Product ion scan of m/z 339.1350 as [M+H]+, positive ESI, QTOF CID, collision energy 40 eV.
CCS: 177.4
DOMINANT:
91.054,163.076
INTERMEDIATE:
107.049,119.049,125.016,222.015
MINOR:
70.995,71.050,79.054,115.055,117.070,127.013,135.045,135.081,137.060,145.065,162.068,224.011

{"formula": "C19H18N2O4", "smiles": "N#Cc1ccccc1OCC(=O)NCCc1ccc2c(c1)OCCO2"}
